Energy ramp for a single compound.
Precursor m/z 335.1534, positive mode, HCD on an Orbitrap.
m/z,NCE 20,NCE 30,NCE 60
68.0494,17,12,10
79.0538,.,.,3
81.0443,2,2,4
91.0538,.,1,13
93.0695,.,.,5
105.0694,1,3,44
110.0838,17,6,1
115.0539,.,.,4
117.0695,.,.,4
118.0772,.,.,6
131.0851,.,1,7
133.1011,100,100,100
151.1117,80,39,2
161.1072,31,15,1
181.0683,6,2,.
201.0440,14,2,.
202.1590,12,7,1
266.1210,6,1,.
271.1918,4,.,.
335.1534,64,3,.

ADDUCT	[M+H]+
FORMULA	C16H22N4O2S
SMILES	Cc1cc(C)c(C)c(S(=O)(=O)N2CCC(n3ccnn3)C2)c1C
